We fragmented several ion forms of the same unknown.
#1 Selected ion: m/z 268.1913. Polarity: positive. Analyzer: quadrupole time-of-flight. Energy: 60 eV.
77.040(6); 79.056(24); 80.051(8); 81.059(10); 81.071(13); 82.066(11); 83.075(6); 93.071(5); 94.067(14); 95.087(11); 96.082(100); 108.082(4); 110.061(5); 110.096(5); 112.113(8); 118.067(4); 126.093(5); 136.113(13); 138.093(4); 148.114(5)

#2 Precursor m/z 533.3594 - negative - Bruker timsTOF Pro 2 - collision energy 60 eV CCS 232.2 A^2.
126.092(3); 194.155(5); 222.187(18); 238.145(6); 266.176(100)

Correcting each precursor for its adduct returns 267.1840 from 268.1913 as [M+H]+, 267.1833 from 533.3594 as [2M-H]-.
FORMULA: C15H25NO3
FRAGMENTS: from the [M+H]+ precursor, 136.113 C9H14N+, 96.082 C6H10N+, 94.067 C6H8N+, 81.071 C6H9+, 79.056 C6H7+
NAME: 3-[1-(1-ethylcyclobutanecarbonyl)piperidin-3-yl]propanoic acid
SMILES: CCC1(C(=O)N2CCCC(CCC(=O)O)C2)CCC1
